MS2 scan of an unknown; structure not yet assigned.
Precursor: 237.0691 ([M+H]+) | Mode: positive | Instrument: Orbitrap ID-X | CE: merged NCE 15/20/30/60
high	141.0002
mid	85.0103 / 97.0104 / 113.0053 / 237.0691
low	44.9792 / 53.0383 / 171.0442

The [M+H]+ assignment implies a neutral mass of 237.0691 - 1.0073 = 236.0618 Da.
Candidate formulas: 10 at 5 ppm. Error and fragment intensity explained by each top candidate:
C11H12N2O2S -0.5 ppm, 100%
C9H14FO4P +1.9 ppm, 4%
C6H13ClN6S +3.1 ppm, 30%
In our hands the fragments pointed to C11H12N2O2S: -0.5 ppm, RDBE 7.
Explaining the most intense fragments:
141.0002 C6H5O2S+, loss of C5H8N2
113.0053 C5H5OS+, loss of C6H8N2O
97.0104 C5H5S+, loss of C6H8N2O2
85.0103 C4H5S+, loss of C7H8N2O2
Candidate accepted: Cc1cc(C)n(Cc2ccc(C(=O)O)s2)n1, C11H12N2O2S.
